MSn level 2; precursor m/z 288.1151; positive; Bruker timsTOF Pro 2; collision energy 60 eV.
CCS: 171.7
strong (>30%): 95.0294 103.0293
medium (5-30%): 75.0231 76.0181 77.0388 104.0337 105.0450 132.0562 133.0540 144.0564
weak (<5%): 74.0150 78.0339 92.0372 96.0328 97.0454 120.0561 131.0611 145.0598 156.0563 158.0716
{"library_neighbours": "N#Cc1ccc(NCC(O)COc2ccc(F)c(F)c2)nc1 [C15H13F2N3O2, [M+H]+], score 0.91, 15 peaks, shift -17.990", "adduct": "[M+H]+", "candidate_formulas": "C9H20Cl2FN5 (-0.5 ppm), C16H18NO2P (+1.1 ppm), C15H14FN3O2 (+2.9 ppm), C9H16F3N3O4 (-5.1 ppm), C10H14F5N3O (+7.4 ppm); 30 CHNOPSFCl formulas within 10 ppm", "formula": "C15H14FN3O2", "fragments": "105.0450 C6H5N2+; 103.0293 C6H3N2+; 97.0454 C6H6F+; 95.0294 C6H4F+; 78.0339 C5H4N+; 77.0388 C6H5+; 76.0181 C5H2N+; 75.0231 C6H3+", "rdbe": "10", "smiles": "N#Cc1ccc(NCC(O)COc2ccc(F)cc2)nc1"}
